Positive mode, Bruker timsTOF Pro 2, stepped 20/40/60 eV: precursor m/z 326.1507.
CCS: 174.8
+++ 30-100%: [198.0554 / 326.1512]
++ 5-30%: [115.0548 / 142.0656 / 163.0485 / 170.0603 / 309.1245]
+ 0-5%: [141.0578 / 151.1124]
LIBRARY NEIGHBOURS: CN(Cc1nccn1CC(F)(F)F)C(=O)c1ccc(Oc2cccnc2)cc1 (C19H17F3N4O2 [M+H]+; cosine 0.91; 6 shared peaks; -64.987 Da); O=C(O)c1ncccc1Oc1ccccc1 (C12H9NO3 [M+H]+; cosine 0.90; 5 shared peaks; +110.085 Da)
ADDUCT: [M+H]+
FORMULA: C18H19N3O3
FRAGMENTS: 198.0554 C12H8NO2+, 170.0603 C11H8NO+, 142.0656 C10H8N+
SMILES: NC(=O)CC1CCN(C(=O)c2ncccc2Oc2ccccc2)C1
NAME: 2-[1-(3-phenoxypyridine-2-carbonyl)pyrrolidin-3-yl]acetamide
